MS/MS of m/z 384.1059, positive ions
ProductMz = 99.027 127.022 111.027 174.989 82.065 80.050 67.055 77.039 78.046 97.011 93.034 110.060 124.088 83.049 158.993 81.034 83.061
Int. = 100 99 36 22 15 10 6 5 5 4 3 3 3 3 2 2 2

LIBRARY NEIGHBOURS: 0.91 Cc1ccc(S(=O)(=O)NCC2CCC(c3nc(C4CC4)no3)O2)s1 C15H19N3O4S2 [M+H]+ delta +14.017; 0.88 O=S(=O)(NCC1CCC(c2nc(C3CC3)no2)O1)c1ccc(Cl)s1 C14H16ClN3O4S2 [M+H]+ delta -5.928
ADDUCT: [M+H]+
FORMULA: C16H21N3O4S2
FRAGMENTS: 174.989 C6H7O2S2+, 111.027 C6H7S+, 99.027 C5H7S+, 97.011 C5H5S+, 82.065 C5H8N+, 80.050 C5H6N+, 67.055 C5H7+
SMILES: c1(C2CCC(CNS(=O)(=O)c3cc(C)c(C)s3)O2)nc(C2CC2)no1
INSTRUMENT: Bruker timsTOF Pro 2
COLLISION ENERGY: 60 eV
CCS: 186.5
